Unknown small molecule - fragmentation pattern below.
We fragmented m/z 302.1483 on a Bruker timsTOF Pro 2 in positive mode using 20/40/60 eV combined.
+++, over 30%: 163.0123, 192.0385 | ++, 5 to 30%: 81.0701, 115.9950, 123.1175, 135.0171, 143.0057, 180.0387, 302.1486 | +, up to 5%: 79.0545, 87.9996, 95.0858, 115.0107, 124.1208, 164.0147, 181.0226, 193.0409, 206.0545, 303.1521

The [M+H]+ assignment implies a neutral mass of 302.1483 - 1.0073 = 301.1410 Da.
For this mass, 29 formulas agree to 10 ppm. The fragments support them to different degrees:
C16H22ClF2N +0.5 ppm, 66%
C9H24FN5OS2 +1.3 ppm, 61%
C9H24N3O6P +2.5 ppm, 70%
C14H18F3N3O +2.7 ppm, 95%
For C14H18F3N3O, m/z 115.0107 corresponds to C4HF2N2+; C9H24N3O6P offers no such fragment.
Selected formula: C14H18F3N3O (error +2.7 ppm, RDBE 6).
Sub-formulas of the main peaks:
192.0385 C6H5F3N3O+, loss of C8H14
180.0387 C5H5F3N3O+, loss of C9H14
163.0123 C5H2F3N2O+, loss of C9H17N
143.0057 C5HF2N2O+, loss of C9H18FN
123.1175 C9H15+, loss of C5H4F3N3O
Thus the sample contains 1-(propan-2-yl)-2-[5-(trifluoromethyl)-1H-imidazole-4-carbonyl]-2-azaspiro[3.3]heptane (C14H18F3N3O), drawn as CC(C)C1N(C(=O)c2nc[nH]c2C(F)(F)F)CC12CCC2.
